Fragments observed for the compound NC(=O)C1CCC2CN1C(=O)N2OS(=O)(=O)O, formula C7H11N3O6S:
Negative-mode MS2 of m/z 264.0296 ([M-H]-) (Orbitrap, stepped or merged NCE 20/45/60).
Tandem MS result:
264.029:100 [C7H10N3O6S-] 95.952:69 [O4S-] 79.957:52 [O3S-] 96.960:14 [HO4S-] 41.998:3 [CNO-]
